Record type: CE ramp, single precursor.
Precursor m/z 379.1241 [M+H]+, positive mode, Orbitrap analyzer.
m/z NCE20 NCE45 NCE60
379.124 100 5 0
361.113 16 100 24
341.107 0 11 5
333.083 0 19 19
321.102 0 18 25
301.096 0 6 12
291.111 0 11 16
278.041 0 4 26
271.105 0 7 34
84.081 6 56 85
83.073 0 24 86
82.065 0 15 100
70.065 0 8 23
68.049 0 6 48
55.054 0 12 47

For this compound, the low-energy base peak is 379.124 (C17H17F6N2O+) and the high-energy base peak is 82.065 (C5H8N+).
Major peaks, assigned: 361.113 C17H15F6N2+, 341.107 C17H14F5N2+, 333.083 C15H11F6N2+, 84.081 C5H10N+, 83.073 C5H9N+, 82.065 C5H8N+, 70.065 C4H8N+, 68.049 C4H6N+. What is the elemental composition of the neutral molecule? C17H16F6N2O. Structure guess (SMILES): OC(c1cc(C(F)(F)F)nc2c(C(F)(F)F)cccc12)C1CCCCN1. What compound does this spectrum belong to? mefloquine.
